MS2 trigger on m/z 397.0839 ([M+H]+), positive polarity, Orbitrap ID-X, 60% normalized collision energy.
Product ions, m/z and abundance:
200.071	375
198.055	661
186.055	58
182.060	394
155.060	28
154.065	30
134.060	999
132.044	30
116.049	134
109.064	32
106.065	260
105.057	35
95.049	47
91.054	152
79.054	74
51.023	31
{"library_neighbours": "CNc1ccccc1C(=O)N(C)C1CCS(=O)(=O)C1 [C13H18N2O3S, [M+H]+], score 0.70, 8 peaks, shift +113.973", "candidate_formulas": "C13H13FN8O4S (+0.4 ppm), C20H16N2O5S (-3.5 ppm), C14H21ClF4O4S (-4.8 ppm); 116 CHNOPSFCl formulas within 5 ppm", "formula": "C20H16N2O5S", "precursor_ion": "C20H17N2O5S+", "fragments": "182.060 C12H8NO+, 134.060 C8H8NO+, 116.049 C8H6N+, 106.065 C7H8N+, 105.057 C7H7N+, 95.049 C6H7O+, 91.054 C7H7+, 79.054 C6H7+", "groups": "carboxylic acid; lactam; aniline nitrogen; sulfonamide; benzene ring", "smiles": "CN1C(=O)c2cccc3c(S(=O)(=O)N(C)c4ccccc4C(=O)O)ccc1c23", "name": "2-{methyl[(1-methyl-2-oxo-1,2-dihydrobenzo[cd]indol-6-yl)sulfonyl]amino}benzoic acid"}
